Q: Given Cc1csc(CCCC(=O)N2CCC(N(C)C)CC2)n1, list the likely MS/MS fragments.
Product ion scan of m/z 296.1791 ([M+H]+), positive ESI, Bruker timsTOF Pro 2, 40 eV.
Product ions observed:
84.080[0.06] "C5H10N+"
112.022[0.07] "C5H6NS+"
140.053[1.00] "C7H10NS+"
168.048[0.72] "C8H10NOS+"
